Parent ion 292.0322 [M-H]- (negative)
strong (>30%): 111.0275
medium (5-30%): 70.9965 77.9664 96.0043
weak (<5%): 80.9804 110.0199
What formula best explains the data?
C10H15NO5S2
Which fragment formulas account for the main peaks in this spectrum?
111.0275 C6H7S-, 96.0043 C5H4S-, 77.9664 NO2S-
Sum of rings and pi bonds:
4
Candidate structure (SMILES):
C(COC)(NS(=O)(=O)c1cc(C)c(C)s1)C(=O)O
Compound:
2-(4,5-dimethylthiophene-2-sulfonamido)-3-methoxypropanoic acid
MS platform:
Bruker timsTOF Pro 2
CE:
60 eV
CCS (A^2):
164.1
